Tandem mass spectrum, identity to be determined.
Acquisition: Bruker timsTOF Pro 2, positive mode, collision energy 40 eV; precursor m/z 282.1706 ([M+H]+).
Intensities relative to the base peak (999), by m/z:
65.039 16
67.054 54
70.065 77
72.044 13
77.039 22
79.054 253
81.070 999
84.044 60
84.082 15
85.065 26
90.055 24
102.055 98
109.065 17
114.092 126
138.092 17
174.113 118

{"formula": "C15H23NO4", "smiles": "O=C(O)CCN(C(=O)C1CC=CCC1)C1CCOCC1"}
